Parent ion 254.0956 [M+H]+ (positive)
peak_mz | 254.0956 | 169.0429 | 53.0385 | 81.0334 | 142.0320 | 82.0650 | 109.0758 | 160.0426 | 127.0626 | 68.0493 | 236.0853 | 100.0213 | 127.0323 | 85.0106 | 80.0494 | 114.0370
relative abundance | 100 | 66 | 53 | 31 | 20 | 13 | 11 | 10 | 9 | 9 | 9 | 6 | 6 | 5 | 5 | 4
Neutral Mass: 253.0885
Formula: C11H15N3O2S
Smiles: O=C(O)C1CCCN(c2nc(C3CC3)ns2)C1
Instrument: Orbitrap ID-X, MSn scans merged into one pseudo-MS2
Collision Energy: NCE 20/40/45/60 merged
